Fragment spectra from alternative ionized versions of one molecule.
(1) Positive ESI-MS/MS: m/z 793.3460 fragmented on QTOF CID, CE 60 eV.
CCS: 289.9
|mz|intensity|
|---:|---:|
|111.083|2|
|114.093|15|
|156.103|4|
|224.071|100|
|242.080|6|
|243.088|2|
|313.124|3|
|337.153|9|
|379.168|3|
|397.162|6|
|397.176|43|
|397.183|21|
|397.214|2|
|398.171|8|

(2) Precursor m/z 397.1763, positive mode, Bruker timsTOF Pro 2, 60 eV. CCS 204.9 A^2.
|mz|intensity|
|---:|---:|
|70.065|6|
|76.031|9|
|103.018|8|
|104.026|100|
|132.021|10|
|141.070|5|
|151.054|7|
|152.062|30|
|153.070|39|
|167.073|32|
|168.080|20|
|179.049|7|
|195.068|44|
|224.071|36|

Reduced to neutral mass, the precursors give 396.1694 from 793.3460 as [2M+H]+; 396.1690 from 397.1763 as [M+H]+.
formula	C22H24N2O5
fragments	from the [M+H]+ precursor, 224.071 C14H10NO2+; 195.068 C13H9NO+; 168.080 C12H10N+; 167.073 C12H9N+; 104.026 C7H4O+
smiles	c1cc(C(=O)N(CCC(=O)O)CC2CCCO2)ccc1C(=O)Nc1ccccc1
name	3-{N-[(oxolan-2-yl)methyl]-1-[4-(phenylcarbamoyl)phenyl]formamido}propanoic acid
